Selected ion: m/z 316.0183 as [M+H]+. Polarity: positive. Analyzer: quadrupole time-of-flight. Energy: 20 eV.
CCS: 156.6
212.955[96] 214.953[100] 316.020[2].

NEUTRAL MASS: 315.0106
FORMULA: C12H14BrNO4
PRECURSOR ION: C12H15BrNO4+
GROUPS: carboxylic acid, tertiary amine, benzene ring, aryl bromide
SMILES: CC(C(=O)O)N(C)Cc1cc2c(cc1Br)OCO2
